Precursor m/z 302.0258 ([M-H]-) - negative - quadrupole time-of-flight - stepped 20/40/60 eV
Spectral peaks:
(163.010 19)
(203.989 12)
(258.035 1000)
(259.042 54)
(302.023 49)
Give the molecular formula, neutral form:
C12H14ClNO4S
What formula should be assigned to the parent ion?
C12H13ClNO4S-
What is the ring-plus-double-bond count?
6
Output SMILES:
Cc1ccc(S(=O)(=O)N2CCC(C(=O)O)C2)c(Cl)c1
